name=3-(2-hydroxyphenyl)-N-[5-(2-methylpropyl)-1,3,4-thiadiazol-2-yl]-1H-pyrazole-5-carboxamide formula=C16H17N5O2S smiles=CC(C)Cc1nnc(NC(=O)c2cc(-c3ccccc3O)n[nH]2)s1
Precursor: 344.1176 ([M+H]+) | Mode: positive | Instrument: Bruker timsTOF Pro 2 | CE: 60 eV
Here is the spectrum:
m/z: 77.039; 79.054; 103.055; 104.050; 105.034; 115.020; 116.051; 119.036; 129.036; 131.049; 132.045; 142.007; 158.075; 159.055; 159.074; 187.051
height: 47; 7; 45; 51; 4; 9; 8; 3; 3; 56; 87; 3; 13; 6; 3; 100
assignment: C6H5+; C6H7+; -; -; -; -; -; -; -; -; -; C4H4N3OS+; C6H12N3S+; C9H7N2O+; -; C10H7N2O2+
Collision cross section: 185.1
